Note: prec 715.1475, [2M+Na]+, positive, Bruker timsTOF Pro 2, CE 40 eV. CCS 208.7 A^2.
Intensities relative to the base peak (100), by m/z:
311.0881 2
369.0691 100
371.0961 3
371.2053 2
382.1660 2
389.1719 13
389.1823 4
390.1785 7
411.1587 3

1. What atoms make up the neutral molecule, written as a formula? C17H15FN2O3S
2. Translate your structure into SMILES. Cc1ccc(S(=O)(=O)NCc2cc(=O)[nH]c3ccccc23)c(F)c1
